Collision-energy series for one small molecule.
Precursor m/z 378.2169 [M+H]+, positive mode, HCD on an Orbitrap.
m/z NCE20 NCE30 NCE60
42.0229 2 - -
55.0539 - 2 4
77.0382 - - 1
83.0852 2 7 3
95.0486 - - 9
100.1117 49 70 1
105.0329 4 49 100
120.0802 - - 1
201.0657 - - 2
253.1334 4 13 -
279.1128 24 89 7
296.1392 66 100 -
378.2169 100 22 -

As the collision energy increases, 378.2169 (C23H28N3O2+) gives way to 105.0329 (C7H5O+) as the dominant ion.
{"fragments": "296.1392 C17H18N3O2+; 279.1128 C17H15N2O2+; 253.1334 C16H17N2O+; 105.0329 C7H5O+; 100.1117 C6H14N+", "formula": "C23H27N3O2", "smiles": "C1c2cc(NC(=O)NC3CCCCC3)ccc2CCN1C(=O)c1ccccc1"}
